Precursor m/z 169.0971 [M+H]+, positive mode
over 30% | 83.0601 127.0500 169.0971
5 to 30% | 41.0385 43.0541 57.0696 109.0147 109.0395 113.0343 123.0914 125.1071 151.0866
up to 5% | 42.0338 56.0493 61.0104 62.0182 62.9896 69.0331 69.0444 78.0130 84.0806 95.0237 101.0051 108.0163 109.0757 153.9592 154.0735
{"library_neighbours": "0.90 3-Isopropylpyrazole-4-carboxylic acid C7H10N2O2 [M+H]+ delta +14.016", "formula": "C8H12N2O2", "precursor_ion": "C8H13N2O2+", "fragments": "127.0500 C5H7N2O2+; 109.0395 C5H5N2O+; 83.0601 C4H7N2+", "neutral_losses": "C3H6 (propene) to 127.0500", "smiles": "CC(C)c1c(C(=O)O)cnn1C", "instrument": "Orbitrap ID-X", "collision_energy": "NCE 30%"}
